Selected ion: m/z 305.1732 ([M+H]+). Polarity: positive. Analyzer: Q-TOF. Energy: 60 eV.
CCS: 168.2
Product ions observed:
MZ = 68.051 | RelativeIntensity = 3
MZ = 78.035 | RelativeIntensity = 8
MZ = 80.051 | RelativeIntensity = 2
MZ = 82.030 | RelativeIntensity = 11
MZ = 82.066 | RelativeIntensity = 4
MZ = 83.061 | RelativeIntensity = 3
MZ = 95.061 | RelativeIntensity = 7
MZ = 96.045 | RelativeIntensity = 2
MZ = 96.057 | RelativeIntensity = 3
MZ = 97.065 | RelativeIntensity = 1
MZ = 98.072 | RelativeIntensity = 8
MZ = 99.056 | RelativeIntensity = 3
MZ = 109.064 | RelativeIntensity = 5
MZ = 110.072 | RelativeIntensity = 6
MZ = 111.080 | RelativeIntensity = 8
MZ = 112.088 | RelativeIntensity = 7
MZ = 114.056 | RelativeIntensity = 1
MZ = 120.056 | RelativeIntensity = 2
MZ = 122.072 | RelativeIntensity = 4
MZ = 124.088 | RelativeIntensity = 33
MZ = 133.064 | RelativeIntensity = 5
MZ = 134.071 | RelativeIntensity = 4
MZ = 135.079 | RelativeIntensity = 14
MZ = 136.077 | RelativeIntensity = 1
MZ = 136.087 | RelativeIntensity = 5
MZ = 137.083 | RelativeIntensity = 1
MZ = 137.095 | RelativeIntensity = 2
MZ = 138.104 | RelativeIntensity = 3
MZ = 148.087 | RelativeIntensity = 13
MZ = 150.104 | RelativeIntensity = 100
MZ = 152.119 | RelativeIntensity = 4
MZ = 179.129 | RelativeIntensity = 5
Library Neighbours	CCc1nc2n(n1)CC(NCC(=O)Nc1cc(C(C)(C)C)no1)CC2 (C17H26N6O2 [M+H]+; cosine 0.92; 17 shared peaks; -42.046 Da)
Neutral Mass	304.1648
Formula	C14H20N6O2
Fragments	150.104 C8H12N3+, 148.087 C8H10N3+, 124.088 C6H10N3+
Smiles	CCc1nc2n(n1)CC(NCC(=O)Nc1cc(C)no1)CC2
